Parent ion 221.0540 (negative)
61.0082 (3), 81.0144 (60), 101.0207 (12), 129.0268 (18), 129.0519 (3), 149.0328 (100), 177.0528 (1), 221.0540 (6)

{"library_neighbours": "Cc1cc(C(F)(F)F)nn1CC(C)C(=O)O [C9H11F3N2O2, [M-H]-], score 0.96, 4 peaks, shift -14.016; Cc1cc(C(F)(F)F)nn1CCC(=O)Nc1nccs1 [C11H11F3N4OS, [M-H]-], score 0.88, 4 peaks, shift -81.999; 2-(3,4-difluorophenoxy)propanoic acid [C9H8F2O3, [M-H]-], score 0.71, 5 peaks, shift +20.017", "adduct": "[M-H]-", "neutral_mass": "222.0616", "candidate_formulas": "C8H9F3N2O2 (-1.5 ppm), C6H14N4OS2 (+1.7 ppm), C9H13F2O2P (-3.8 ppm), C10H13ClF2O (-4.6 ppm); 6 CHNOPSFCl formulas within 5 ppm", "formula": "C8H9F3N2O2", "precursor_ion": "C8H8F3N2O2-", "smiles": "Cc1cc(C(F)(F)F)nn1CCC(=O)O", "instrument": "Orbitrap ID-X, MSn scans merged into one pseudo-MS2", "collision_energy": "NCE 15/20/40/60 merged"}
